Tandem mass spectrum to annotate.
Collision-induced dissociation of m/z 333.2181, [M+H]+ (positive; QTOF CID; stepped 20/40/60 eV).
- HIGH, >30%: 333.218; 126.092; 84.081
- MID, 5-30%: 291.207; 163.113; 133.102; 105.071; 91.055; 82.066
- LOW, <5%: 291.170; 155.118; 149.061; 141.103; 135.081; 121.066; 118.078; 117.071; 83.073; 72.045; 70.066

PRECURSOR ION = C19H29N2O3+
NEUTRAL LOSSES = C2H2O (ketene) to 291.207
FORMULA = C19H28N2O3
GROUPS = amide; benzene ring; piperidine
SMILES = CC(=O)N1CCC(NC(=O)COc2cc(C(C)C)ccc2C)CC1
